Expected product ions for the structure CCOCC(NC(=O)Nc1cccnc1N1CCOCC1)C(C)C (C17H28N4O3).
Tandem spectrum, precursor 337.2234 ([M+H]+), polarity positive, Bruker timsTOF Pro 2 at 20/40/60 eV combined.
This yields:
| m/z | rel. int. | ion |
|---|---|---|
| 93.045 | 82 | C5H5N2+ |
| 119.024 | 32 | C6H3N2O+ |
| 120.056 | 232 | C6H6N3+ |
| 130.087 | 53 | C6H12NO2+ |
| 132.139 | 189 | C7H18NO+ |
| 134.072 | 134 | C7H8N3+ |
| 136.051 | 60 | C6H6N3O+ |
| 136.087 | 157 | C7H10N3+ |
| 162.067 | 373 | C8H8N3O+ |
| 180.114 | 465 | C9H14N3O+ |
| 206.093 | 999 | C10H12N3O2+ |
| 337.225 | 259 | C17H29N4O3+ |
